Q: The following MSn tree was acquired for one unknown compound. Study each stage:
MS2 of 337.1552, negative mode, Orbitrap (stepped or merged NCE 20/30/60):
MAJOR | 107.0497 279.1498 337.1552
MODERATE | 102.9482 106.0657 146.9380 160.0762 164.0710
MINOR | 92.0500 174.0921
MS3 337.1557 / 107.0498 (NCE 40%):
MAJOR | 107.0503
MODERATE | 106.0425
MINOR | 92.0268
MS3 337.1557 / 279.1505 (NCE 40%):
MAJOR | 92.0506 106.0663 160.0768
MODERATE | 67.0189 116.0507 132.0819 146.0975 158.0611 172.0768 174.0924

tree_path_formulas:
C20H21N2O3-, minus C13H14N2O2 gives C7H7O-
C20H21N2O3-, minus C2H2O2 gives C18H19N2O-
adduct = [M-H]-
formula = C20H22N2O3
smiles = C1(=O)CC(CNC(=O)COc2ccccc2C)CN1c1ccccc1
